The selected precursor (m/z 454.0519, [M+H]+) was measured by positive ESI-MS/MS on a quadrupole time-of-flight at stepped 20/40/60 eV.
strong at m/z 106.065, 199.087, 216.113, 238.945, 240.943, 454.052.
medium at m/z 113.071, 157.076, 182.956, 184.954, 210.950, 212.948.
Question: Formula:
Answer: C20H16BrN5O3
Question: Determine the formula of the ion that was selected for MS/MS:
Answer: C20H17BrN5O3+
Question: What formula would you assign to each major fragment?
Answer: 216.113 C12H14N3O+, 210.950 C7H4BrN2O+, 199.087 C12H11N2O+, 182.956 C6H4BrN2+, 106.065 C7H8N+
Question: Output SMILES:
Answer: O=C1CCC(c2noc(-c3cc(Br)cc4[nH]c(=O)[nH]c34)n2)CN1c1ccccc1
